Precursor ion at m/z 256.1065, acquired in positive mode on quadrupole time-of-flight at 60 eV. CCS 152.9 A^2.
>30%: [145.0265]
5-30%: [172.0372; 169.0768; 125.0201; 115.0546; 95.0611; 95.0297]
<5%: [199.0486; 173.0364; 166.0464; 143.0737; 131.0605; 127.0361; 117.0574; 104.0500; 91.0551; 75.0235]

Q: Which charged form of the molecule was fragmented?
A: [M+H]+
Q: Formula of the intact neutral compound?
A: C12H12F3N3
Q: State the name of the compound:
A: 5-ethyl-1-[4-(trifluoromethyl)phenyl]-1H-pyrazol-4-amine
Q: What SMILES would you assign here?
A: CCc1c(N)cnn1-c1ccc(C(F)(F)F)cc1
